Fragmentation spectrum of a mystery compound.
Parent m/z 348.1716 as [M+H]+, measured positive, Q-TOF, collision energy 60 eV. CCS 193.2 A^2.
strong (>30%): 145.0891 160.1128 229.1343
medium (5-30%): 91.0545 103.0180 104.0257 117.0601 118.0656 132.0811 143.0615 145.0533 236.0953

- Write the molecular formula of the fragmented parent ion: C21H22N3O2+
- What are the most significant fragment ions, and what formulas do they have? 236.0953 C15H12N2O+, 160.1128 C11H14N+, 145.0891 C10H11N+, 145.0533 C9H7NO+, 143.0615 C9H7N2+
- Annotation, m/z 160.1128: C11H14N+
- Precursor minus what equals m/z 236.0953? C6H10NO
- Proposed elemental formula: C21H21N3O2
- What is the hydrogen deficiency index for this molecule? 13
- functional_groups: amide, benzene ring, pyrrolidine, pyrimidine
- Proposed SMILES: Cc1nc2ccccc2c(=O)n1-c1ccc(C(=O)N2CCCC2C)cc1
